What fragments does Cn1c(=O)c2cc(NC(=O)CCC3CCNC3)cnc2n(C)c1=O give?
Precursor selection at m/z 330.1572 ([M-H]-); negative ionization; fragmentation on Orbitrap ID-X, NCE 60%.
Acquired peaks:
41.9981 37 CNO-
145.0652 137
160.0146 91
190.0489 999 C8H6N4O2-
205.0723 220 C9H9N4O2-
217.0360 312 C9H5N4O3-
